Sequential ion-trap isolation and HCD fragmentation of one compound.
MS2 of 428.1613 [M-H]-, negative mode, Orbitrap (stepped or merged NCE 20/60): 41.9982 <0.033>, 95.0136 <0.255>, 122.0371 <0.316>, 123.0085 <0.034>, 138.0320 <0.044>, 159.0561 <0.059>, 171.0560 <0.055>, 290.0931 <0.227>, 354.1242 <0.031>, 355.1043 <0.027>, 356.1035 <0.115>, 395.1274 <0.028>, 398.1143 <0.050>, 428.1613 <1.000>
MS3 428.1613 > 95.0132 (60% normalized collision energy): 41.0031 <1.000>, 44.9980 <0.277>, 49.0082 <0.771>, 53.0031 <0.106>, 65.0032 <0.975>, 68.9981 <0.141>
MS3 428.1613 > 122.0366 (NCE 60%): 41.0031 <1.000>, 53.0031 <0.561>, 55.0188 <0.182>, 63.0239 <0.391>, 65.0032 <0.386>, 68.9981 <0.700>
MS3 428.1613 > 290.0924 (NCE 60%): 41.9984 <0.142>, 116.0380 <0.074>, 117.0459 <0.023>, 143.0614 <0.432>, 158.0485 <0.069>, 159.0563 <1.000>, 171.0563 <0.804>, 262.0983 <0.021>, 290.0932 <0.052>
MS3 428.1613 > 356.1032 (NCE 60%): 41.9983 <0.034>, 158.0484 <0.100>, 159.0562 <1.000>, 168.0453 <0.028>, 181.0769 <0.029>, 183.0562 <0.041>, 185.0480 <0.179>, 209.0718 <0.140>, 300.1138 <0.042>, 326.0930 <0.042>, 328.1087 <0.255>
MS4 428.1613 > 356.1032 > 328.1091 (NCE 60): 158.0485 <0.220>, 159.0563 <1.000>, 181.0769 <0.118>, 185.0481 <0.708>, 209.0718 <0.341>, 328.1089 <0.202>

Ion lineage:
C25H22N3O4- -(C8H10O2)-> C17H12N3O2-
Formula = C25H23N3O4
Smiles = COc1cc(OC)cc(C(=O)Nc2ccc(-n3c(C)nc4ccccc4c3=O)cc2C)c1
